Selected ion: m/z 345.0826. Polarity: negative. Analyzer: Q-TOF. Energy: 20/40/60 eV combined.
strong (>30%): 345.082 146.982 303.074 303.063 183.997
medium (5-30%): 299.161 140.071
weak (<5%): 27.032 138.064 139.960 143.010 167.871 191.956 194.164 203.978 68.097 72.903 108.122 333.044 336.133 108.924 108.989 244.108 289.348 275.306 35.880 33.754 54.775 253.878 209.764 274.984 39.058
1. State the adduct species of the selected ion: [M-H]-
2. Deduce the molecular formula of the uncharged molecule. C15H17ClF2N2O3
3. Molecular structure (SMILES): CC(=O)N1CCCC(O)(C(=O)NCc2cc(F)c(Cl)cc2F)C1
4. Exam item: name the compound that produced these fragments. 1-acetyl-N-[(4-chloro-2,5-difluorophenyl)methyl]-3-hydroxypiperidine-3-carboxamide
